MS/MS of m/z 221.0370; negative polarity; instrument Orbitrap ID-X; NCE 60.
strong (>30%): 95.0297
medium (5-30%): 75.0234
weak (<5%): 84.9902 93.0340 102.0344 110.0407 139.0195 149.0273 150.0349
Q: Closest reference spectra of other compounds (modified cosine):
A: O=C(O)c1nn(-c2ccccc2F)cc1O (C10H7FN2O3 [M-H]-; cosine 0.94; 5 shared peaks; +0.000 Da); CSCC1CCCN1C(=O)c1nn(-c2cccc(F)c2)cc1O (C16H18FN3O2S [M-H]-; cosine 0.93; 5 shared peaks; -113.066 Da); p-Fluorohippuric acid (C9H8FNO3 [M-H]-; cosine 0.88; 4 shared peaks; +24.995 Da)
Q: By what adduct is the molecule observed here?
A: [M-H]-
Q: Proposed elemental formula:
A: C10H7FN2O3
Q: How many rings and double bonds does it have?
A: 8
Q: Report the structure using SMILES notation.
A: c1(O)cn(-c2cccc(F)c2)nc1C(=O)O
